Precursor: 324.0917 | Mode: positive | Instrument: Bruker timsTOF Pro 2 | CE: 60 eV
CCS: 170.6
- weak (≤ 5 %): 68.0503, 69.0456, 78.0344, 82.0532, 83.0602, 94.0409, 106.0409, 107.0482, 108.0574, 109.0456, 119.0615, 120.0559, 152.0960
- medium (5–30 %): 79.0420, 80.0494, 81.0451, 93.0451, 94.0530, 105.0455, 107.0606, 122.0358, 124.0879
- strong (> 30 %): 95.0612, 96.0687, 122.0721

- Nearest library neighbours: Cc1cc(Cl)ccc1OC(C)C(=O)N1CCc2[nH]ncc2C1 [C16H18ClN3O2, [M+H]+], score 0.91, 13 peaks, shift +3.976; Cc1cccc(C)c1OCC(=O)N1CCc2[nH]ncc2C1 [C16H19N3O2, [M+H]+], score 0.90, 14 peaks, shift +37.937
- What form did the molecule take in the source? [M+H]+
- neutral_monoisotopic_mass: 323.0837
- Neutral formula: C15H15ClFN3O2
- Precursor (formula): C15H16ClFN3O2+
- Proposed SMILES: CC(Oc1ccc(F)cc1Cl)C(=O)N1CCc2[nH]ncc2C1
